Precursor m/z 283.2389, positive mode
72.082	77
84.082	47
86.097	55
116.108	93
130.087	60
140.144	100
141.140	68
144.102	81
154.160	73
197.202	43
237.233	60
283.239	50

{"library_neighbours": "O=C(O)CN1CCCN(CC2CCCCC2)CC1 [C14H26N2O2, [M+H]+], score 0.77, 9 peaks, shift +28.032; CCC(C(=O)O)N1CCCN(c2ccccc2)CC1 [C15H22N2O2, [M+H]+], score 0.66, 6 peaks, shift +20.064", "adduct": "[M+H]+", "formula": "C16H30N2O2", "fragments": "237.233 C15H29N2+, 154.160 C10H20N+, 144.102 C7H14NO2+, 141.140 C8H17N2+, 140.144 C9H18N+, 130.087 C6H12NO2+, 116.108 C6H14NO+, 72.082 C4H10N+", "name": "2-[4-(cyclohexylmethyl)-1,4-diazepan-1-yl]butanoic acid", "smiles": "C1CN(CC2CCCCC2)CCN(C(CC)C(=O)O)C1", "instrument": "Bruker timsTOF Pro 2", "collision_energy": "40 eV", "ccs": "168.6"}
